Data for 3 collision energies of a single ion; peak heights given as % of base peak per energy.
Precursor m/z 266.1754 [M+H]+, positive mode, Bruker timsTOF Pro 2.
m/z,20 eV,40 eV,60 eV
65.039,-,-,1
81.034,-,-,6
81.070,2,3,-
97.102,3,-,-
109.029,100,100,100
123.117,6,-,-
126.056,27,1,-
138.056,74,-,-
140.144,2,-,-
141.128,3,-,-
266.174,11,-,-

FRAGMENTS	138.056 C7H8NO2+, 126.056 C6H8NO2+, 109.029 C6H5O2+
FORMULA	C15H23NO3
SMILES	Cc1ccoc1C(=O)NCC1CCOC1C(C)(C)C
